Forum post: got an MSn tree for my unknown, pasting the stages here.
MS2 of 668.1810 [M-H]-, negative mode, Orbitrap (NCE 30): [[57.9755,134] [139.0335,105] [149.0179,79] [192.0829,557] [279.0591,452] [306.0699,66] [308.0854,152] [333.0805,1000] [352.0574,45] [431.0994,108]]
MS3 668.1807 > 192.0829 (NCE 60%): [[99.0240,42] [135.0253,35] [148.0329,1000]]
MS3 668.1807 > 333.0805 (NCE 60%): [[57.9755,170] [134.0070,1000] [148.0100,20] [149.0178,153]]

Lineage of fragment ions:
C35H31FN5O4S2- -(C24H20N4O3S2)-> C11H11FNO-
- Top-ranked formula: C35H32FN5O4S2
- What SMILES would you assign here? CN(C)CC#Cc1ccc(OCCCc2sc(N3CCc4cccc(C(=O)Nc5nc6ccccc6s5)c4C3)nc2C(=O)O)c(F)c1
